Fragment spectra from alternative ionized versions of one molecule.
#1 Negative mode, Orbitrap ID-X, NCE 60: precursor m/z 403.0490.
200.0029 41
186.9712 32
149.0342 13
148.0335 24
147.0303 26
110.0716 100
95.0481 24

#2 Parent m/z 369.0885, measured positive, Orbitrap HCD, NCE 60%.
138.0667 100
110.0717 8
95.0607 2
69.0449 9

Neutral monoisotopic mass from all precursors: 368.0796 from 403.0490 as [M+Cl]-, 368.0812 from 369.0885 as [M+H]+.
FORMULA	C16H18Cl2N4O2
FRAGMENTS	from the [M+H]+ precursor, 138.0667 C6H8N3O+; 110.0717 C5H8N3+; 69.0449 C3H5N2+
SMILES	N1(C(=O)Nc2cc(C)nn2C)CCOC(c2ccc(Cl)c(Cl)c2)C1
